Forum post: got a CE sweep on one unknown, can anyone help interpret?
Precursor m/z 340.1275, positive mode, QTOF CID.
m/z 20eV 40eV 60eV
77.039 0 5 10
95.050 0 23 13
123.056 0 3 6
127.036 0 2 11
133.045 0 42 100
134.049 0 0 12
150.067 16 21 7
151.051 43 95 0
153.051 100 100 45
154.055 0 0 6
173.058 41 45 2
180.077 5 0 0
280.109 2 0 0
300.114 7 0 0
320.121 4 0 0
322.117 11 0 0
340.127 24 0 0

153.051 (C9H7F2+) dominates at low energy and 133.045 (C9H6F+) at high energy.
adduct	[M+H]+
fragments	322.117 C16H15F3N3O+, 173.058 C9H8F3+, 153.051 C9H7F2+, 151.051 C7H7N2O2+, 150.067 C7H8N3O+, 133.045 C9H6F+, 127.036 C7H5F2+
formula	C16H16F3N3O2
smiles	Cc1n[nH]c(=O)c(C(=O)NCCc2ccc(C(F)(F)F)cc2)c1C
